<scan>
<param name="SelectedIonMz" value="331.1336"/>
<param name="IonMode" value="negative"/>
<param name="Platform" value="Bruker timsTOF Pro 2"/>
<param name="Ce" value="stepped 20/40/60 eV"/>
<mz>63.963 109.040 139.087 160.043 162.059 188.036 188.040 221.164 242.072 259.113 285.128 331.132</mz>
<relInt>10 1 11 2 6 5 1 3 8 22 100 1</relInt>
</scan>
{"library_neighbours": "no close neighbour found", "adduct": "[M+HCOO]-", "formula": "C13H22N2O3S", "fragments": "285.128 C13H21N2O3S-, 259.113 C11H19N2O3S-, 139.087 C7H11N2O-", "groups": "sulfone; urea; alkyne", "smiles": "N(CC1CCS(=O)(=O)CC1)C(=O)NC(C#C)C(C)C"}
